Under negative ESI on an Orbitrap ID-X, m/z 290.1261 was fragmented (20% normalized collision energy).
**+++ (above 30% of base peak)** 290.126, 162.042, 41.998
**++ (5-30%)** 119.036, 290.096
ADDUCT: [M-H]-
FORMULA: C13H17N5O3
FRAGMENTS: 162.042 C6H4N5O-, 119.036 C5H3N4-, 41.998 CNO-
SMILES: CCC(CC)(CNC(=O)c1nc2ncccn2n1)C(=O)O
